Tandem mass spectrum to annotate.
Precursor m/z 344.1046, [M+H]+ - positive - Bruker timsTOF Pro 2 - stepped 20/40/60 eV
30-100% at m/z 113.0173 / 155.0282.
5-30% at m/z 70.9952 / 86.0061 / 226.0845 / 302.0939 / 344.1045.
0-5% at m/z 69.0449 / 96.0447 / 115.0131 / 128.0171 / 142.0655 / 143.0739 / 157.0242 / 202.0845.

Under [M+H]+, neutral M equals 344.1046 - 1.0073 = 343.0973 Da.
Accurate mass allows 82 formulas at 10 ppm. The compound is C15H16F3N3OS (+2.1 ppm, 8 rings plus double bonds).
Sub-formulas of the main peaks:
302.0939 C13H15F3N3S+, loss of ketene (C2H2O)
155.0282 C6H7N2OS+, loss of C9H10F3N
113.0173 C4H5N2S+, loss of C11H12F3NO
86.0061 C3H4NS+, loss of C12H13F3N2O
The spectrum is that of N-[4-({[2-(3,3,3-trifluoropropyl)phenyl]amino}methyl)-1,3-thiazol-2-yl]acetamide, C15H16F3N3OS, SMILES c1cccc(CCC(F)(F)F)c1NCc1csc(NC(C)=O)n1.
